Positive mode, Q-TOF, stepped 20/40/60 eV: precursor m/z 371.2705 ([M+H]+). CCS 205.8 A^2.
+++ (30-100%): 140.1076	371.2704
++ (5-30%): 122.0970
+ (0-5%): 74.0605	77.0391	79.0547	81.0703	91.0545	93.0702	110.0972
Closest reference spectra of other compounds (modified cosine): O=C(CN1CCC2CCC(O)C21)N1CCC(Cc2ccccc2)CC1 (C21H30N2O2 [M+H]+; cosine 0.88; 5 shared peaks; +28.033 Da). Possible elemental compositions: C13H35FN8OS (-1.7 ppm), C23H34N2O2 (+3.2 ppm), C20H38ClF3 (+4.9 ppm), C20H38N2O2S (-5.9 ppm), C21H33F3N2 (+9.8 ppm); 22 CHNOPSFCl formulas within 10 ppm. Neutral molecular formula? C23H34N2O2. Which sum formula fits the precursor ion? C23H35N2O2+. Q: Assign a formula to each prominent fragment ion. 140.1076 C8H14NO+; 122.0970 C8H12N+; 81.0703 C6H9+. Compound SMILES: Cc1ccc(CCC2CCN(C(=O)CN3CC4CCC(O)C4C3)CC2)cc1.
